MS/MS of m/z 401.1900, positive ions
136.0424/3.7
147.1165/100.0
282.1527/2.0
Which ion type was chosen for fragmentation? [M+H]+. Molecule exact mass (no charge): 400.1821. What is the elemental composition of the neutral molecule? C22H28N2O3S. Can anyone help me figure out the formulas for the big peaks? 147.1165 C11H15+; 136.0424 C4H10NO2S+. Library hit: 1-(4-tert-butylbenzyl)-1-(1,1-dioxidotetrahydrothiophen-3-yl)-3-phenylurea. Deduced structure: CC(C)(C)c1ccc(CN(C(=O)Nc2ccccc2)C2CCS(=O)(=O)C2)cc1. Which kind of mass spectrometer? Orbitrap ID-X. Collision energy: NCE 20%.
